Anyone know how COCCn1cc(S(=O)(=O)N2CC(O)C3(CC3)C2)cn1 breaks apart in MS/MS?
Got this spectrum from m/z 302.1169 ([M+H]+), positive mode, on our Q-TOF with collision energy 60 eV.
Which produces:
MAJOR [over 30%]:
94.053	94.065	93.044	130.991	81.045
MODERATE [5 to 30%]:
66.034	80.050	68.050
Collision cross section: 169.7
